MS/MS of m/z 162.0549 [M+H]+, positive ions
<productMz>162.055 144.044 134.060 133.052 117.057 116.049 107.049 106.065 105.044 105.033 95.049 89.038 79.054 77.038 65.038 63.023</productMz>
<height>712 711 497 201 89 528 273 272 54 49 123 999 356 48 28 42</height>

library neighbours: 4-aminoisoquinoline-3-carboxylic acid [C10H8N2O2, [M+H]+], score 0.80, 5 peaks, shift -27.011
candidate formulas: C9H7NO2 (-0.3 ppm), C4H8ClN5 (+5.0 ppm)
formula: C9H7NO2
fragments: 144.044 C9H6NO+, 134.060 C8H8NO+, 116.049 C8H6N+
class: Organoheterocyclic compounds / Quinolines and derivatives
smiles: Oc1cnc2c(O)cccc2c1
name: Jineol
main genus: Scolopendra
instrument: Orbitrap ID-X
collision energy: 60% (normalized)
